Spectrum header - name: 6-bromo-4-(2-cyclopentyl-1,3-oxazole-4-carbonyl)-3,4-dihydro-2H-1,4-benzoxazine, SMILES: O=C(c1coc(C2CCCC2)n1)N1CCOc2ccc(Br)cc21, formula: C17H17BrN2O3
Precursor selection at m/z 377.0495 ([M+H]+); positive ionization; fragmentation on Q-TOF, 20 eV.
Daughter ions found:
mass      Abund (%) assignment
164.0711  100       C9H10NO2+
377.0500  89        C17H18BrN2O3+
298.1322  14        C17H18N2O3+
182.0817  5
136.0758  2         C8H10NO+
CCS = 180.7
